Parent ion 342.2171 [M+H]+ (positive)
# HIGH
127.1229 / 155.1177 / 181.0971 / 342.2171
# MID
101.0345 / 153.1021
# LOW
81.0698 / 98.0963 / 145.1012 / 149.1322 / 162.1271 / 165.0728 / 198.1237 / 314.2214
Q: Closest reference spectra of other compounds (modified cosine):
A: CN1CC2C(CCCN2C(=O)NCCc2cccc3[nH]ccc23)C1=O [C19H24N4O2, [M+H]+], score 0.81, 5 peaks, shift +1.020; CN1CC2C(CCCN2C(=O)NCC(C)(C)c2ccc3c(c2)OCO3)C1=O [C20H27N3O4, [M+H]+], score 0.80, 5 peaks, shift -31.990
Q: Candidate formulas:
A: C12H31N5O4S (+0.4 ppm), C20H27N3O2 (-1.5 ppm), C13H27N9S (-3.5 ppm); 15 CHNOPSFCl formulas within 5 ppm
Q: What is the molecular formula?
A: C20H27N3O2
Q: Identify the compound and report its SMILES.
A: CC1(CNC(=O)N2CC(=O)NC3CCCCC32)Cc2ccccc2C1
Q: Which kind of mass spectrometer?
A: Orbitrap ID-X
Q: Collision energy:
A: NCE 20%
